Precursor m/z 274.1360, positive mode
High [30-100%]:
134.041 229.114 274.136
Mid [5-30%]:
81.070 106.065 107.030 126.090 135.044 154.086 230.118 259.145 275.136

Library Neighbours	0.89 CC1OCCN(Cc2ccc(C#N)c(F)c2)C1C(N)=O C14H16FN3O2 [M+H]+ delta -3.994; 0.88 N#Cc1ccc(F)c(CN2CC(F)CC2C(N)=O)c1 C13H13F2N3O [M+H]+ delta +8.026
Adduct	[M+H-H2O]+
Candidate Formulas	C10H21F4N3S (+0.2 ppm), C15H18FN3O2 (+3.4 ppm), C13H26NO2PS (-10.0 ppm); 21 CHNOPSFCl formulas within 10 ppm
Formula	C15H18FN3O2
Neutral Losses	CH3NO (formamide (or NH3 + CO)) to 229.114
Groups	amide, alcohol, tertiary amine, nitrile, benzene ring, piperidine, aryl fluoride
Smiles	N#Cc1ccc(F)cc1CN1CCCC(O)(CC(N)=O)C1
Instrument	Bruker timsTOF Pro 2
Collision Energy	stepped 20/40/60 eV
Ccs	158.4
